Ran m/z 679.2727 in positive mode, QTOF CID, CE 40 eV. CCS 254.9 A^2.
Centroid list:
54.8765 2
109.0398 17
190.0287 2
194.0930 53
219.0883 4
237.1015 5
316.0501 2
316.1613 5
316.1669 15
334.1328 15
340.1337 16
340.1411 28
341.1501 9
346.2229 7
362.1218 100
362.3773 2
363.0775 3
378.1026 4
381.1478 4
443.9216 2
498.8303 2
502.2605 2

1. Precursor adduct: [2M+H]+
2. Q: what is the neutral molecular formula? C17H17N5O3
3. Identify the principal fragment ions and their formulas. 340.1411 C17H18N5O3+, 194.0930 C9H12N3O2+, 109.0398 C5H5N2O+
4. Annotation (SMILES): Cc1cc(C(=O)N2CCOCC2c2noc(-c3ccccc3)n2)[nH]n1
